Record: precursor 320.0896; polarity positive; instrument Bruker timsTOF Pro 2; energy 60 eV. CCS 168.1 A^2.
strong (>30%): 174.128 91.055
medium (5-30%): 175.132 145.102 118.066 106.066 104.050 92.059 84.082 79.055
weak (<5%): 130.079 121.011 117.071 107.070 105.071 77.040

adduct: [M+H]+
formula: C15H17N3OS2
diagnostic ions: 91.055 = benzyl/tropylium; 84.082 = tetrahydropyridinium (piperidine type); 77.040 = phenyl
groups: amide; thioether; benzene ring; piperidine
smiles: O=C(C(Sc1nncs1)c1ccccc1)N1CCCCC1
